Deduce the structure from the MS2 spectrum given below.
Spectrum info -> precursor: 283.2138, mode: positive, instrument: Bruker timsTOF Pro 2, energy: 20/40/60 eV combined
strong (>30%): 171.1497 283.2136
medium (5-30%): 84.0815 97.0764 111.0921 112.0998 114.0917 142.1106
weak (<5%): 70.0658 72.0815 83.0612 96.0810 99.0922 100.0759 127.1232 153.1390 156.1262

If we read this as [M+H]+, the neutral should be 283.2138 - 1.0073 = 282.2065 Da.
10 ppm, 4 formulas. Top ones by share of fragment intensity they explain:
C14H26N4O2 +3.4 ppm, 90%
C9H27ClN8 +6.4 ppm, 0%
C9H24F2N8 -9.5 ppm, 11%
best_formula=C14H26N4O2 ppm_error=+3.4 rdbe=4
Fragment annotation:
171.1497 C9H19N2O+, loss of C5H8N2O
142.1106 C7H14N2O+, loss of C7H13N2O
114.0917 C6H12NO+, loss of C8H15N3O
112.0998 C6H12N2+, loss of C8H15N2O2
111.0921 C6H11N2+, loss of C8H16N2O2
97.0764 C5H9N2+, loss of C9H18N2O2
84.0815 C5H10N+, loss of C9H17N3O2
Likely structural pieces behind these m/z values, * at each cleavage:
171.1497 *C(C)N1CCN(CC(C)O)CC1
142.1106 *N1CCN(CC(C)O)CC1
112.0998 *C(C)N1CCN(*)CC1
111.0921 *C(C)N1CCN(*)CC1
Spectrum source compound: N(C)(CCC#N)C(=O)C(C)N1CCN(CC(C)O)CC1, C14H26N4O2.
